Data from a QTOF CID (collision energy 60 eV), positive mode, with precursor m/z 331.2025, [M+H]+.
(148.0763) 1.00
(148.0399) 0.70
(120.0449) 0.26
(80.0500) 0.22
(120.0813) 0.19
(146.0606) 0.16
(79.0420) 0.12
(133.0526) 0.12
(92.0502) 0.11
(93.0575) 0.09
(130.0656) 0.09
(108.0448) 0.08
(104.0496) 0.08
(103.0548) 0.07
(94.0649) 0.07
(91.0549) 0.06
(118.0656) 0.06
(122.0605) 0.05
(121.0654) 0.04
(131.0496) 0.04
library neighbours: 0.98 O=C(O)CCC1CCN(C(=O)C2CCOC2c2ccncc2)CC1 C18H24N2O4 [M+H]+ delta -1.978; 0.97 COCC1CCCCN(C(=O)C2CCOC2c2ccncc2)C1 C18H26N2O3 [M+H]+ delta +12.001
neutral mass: 330.1943
candidate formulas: C19H26N2O3 (+2.7 ppm), C17H23FN6 (-4.8 ppm), C24H26O (-9.5 ppm); 25 CHNOPSFCl formulas within 10 ppm
formula: C19H26N2O3
smiles: O=C(C1CCOC1c1ccncc1)N1CCOCC(C2CCC2)C1
name: rac-6-cyclobutyl-4-[(2R,3R)-2-(pyridin-4-yl)oxolane-3-carbonyl]-1,4-oxazepane
